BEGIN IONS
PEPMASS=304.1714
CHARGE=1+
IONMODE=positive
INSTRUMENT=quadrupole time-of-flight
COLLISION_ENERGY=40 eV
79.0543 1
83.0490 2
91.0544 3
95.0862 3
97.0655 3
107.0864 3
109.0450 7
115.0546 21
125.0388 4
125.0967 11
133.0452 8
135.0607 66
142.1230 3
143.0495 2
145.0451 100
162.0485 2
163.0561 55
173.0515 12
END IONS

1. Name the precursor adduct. [M+H]+
2. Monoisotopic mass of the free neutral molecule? 303.1635
3. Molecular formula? C18H22FNO2
4. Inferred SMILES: C1(NC(=O)C2CC2c2ccc(F)cc2)C2CCOC2C1(C)C
